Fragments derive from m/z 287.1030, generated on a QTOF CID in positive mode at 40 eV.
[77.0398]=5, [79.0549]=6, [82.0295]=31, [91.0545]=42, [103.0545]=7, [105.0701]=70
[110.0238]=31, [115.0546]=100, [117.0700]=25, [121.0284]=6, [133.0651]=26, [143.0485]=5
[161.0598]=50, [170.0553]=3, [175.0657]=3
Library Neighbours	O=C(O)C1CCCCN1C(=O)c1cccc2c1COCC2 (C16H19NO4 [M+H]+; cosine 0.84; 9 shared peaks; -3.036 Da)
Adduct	[M+H-CH3OH]+
Neutral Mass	318.1216
Formula	C16H18N2O5
Fragments	161.0598 C10H9O2+; 115.0546 C9H7+; 105.0701 C8H9+
Diagnostic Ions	77.0398 = phenyl
Smiles	COC(=O)C(C)(COc1ccccc1)NC(=O)c1cc(C)no1
